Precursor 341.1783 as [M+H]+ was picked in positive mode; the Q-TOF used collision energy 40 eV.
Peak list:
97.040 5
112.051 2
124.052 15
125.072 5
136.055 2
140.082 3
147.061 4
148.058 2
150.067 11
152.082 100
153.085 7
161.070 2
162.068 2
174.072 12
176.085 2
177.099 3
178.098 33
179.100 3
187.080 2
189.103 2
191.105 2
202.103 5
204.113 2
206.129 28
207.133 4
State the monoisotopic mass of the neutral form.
340.1699
What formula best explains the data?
C19H21FN4O
Annotated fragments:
206.129 C11H16N3O+; 202.103 C13H13FN+; 178.098 C9H12N3O+; 174.072 C11H9FN+; 152.082 C7H10N3O+; 150.067 C7H8N3O+; 124.052 C5H6N3O+; 97.040 C4H5N2O+
Structure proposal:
C1(c2c[nH]c3cc(F)ccc23)CCN(c2nccn(CC)c2=O)CC1
